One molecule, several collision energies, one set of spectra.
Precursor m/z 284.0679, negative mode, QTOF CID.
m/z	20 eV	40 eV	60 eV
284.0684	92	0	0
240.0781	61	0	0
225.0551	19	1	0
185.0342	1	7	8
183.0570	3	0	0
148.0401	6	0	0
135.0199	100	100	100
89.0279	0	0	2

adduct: [M-H]-
fragments: 240.0781 C13H10N3O2-; 135.0199 C6H3N2O2-
formula: C14H11N3O4
smiles: n1(C)c(=O)oc2c(C(=O)Nc3ccncc3O)cccc21
